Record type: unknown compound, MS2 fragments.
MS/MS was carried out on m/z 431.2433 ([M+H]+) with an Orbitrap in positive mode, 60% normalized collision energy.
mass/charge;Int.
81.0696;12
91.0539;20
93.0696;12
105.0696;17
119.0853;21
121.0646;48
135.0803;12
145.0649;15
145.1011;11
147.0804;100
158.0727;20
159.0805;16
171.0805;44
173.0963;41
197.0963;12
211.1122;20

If [M+H]+ is correct, the neutral compound is 431.2433 - 1.0073 = 430.2360 Da.
Within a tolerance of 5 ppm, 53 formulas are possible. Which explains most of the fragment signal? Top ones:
C26H38OS2 -0.9 ppm, 100%
C25H34O6 +1.1 ppm, 100%
C26H30N4O2 -2.0 ppm, 100%
Rather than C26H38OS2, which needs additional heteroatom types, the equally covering C25H34O6 is selected (+1.1 ppm, RDBE 9).
Working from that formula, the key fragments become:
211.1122 C15H15O+, loss of C10H20O5
173.0963 C12H13O+, loss of C13H22O5
171.0805 C12H11O+, loss of C13H24O5
158.0727 C11H10O+, loss of C14H25O5
147.0804 C10H11O+, loss of C15H24O5
121.0646 C8H9O+, loss of C17H26O5
119.0853 C9H11+, loss of C16H24O6
105.0696 C8H9+, loss of C17H26O6
91.0539 C7H7+, loss of C18H28O6
Each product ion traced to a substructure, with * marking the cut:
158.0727 *C1CCC2=CC(=O)C=CC2(C)C1*
121.0646 *CC1=CC(=O)C=CC1(*)C
Solution: budesonide (C25H34O6), SMILES CCCC1OC2CC3C4CCC5=CC(=O)C=CC5(C)C4C(O)CC3(C)C2(C(=O)CO)O1.
Why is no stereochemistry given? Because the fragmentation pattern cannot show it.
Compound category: Lipids and lipid-like molecules > Steroids and steroid derivatives > Hydroxysteroids
